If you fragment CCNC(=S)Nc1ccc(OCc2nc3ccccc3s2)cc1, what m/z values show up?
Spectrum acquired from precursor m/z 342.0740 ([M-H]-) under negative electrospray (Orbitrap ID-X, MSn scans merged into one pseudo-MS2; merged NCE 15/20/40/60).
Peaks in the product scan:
strong (>30%): 193.044 [C9H9N2OS-] 107.038 [C6H5NO-]
medium (5-30%): 57.976 [CNS-]
weak (<5%): 132.033
